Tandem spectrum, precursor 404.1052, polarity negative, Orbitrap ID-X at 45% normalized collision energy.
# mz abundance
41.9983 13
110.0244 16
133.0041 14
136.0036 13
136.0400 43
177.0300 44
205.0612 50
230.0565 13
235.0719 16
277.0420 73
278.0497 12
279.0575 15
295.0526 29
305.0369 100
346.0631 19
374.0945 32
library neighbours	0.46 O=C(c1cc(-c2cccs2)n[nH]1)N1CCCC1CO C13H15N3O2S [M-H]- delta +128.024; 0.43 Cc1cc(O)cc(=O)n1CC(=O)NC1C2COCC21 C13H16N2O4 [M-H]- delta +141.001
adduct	[M-H]-
candidate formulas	C22H22ClF2NS (-1.2 ppm), C19H17F2N3O5 (-2.8 ppm), C13H15F4N9S (+4.3 ppm); 91 CHNOPSFCl formulas within 5 ppm
formula	C19H17F2N3O5
neutral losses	CH2O (formaldehyde) to 374.0945
class	Organoheterocyclic compounds > Pyridines and derivatives > Pyridinecarboxylic acids and derivatives
name	Cabotegravir
smiles	CC1COC2Cn3cc(C(=O)NCc4ccc(F)cc4F)c(=O)c(O)c3C(=O)N12
